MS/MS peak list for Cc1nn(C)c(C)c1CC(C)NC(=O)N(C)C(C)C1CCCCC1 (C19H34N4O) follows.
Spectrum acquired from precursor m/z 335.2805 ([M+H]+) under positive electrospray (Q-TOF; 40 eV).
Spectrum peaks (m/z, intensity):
{69.0699, 65} C5H9+
{109.0763, 2} C6H9N2+
{111.1172, 46} C8H15+
{123.0922, 12} C7H11N2+
{151.1235, 100} C9H15N2+
{168.1501, 12} C9H18N3+
{194.1291, 19} C10H16N3O+
Collision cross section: 184.5
